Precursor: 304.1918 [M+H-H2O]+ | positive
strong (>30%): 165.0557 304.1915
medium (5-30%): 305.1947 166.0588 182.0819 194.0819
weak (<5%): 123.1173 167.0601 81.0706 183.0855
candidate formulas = C19H23N5 (-0.8 ppm), C18H27NO4 (+3.4 ppm), C18H28ClN3 (-6.5 ppm), C13H25F2N5O2 (-7.9 ppm); 16 CHNOPSFCl formulas within 10 ppm
formula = C18H27NO4
precursor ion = C18H26NO3+
fragments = 194.0819 C10H12NO3+; 182.0819 C9H12NO3+; 165.0557 C9H9O3+
smiles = COc1ccc(OC)c(C(=O)NCC(C)(O)C2CCCCC2)c1
name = N-(2-cyclohexyl-2-hydroxypropyl)-2,5-dimethoxybenzamide
instrument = Bruker timsTOF Pro 2
collision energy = 20 eV
ccs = 176.5
